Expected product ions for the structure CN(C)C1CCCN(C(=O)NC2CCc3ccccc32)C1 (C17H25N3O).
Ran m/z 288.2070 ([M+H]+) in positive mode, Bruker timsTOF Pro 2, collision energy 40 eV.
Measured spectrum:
ProductMz | Int.
155.118 | 9
127.087 | 23
117.070 | 100
115.054 | 13
110.060 | 6
91.054 | 5
84.081 | 65
CCS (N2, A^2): 170.5
